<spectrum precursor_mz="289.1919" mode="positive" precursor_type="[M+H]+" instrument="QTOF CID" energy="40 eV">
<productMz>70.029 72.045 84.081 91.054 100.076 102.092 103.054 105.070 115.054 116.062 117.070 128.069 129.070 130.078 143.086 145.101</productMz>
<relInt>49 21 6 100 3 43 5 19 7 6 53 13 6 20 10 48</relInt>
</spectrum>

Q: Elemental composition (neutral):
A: C17H24N2O2
Q: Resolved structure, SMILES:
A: CC1COCCN1C(=O)NC(Cc1ccccc1)C1CC1
